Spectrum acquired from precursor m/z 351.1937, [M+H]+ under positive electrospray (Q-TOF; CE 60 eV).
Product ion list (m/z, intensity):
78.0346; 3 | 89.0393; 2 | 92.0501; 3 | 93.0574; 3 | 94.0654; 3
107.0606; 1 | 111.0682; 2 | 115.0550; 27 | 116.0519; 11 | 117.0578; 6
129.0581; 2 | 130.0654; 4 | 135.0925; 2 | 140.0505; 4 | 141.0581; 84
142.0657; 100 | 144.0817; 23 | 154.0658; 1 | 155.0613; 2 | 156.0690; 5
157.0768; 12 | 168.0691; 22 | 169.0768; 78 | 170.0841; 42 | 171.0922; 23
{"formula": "C19H22N6O", "groups": "methoxy, tertiary amine, pyridine, pyrrolidine", "smiles": "COC1CN(Cc2ccc(-c3ccccn3)nc2)CC1c1cn(C)nn1"}
